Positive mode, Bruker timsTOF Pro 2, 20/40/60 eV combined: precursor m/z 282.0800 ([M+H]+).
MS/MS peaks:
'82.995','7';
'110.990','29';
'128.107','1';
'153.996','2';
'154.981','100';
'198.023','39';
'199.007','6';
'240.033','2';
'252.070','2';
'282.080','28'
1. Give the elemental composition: C13H15NO4S
2. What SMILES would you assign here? c1cc(C(=O)O)sc1C(=O)N1CCOCC1C1CC1
